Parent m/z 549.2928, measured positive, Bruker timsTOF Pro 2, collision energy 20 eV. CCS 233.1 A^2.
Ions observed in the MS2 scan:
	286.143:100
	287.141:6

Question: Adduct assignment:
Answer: [2M+Na]+
Question: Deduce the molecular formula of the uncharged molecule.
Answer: C15H21NO3
